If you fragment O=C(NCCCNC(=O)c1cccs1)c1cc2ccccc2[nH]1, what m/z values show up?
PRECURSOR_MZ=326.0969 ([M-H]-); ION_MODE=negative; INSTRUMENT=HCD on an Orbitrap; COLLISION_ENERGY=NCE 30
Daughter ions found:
41.9979 <1000>
82.9953 <295>
116.0496 <92>
159.0551 <29>
199.0860 <321>
242.0917 <630>
326.0944 <195>
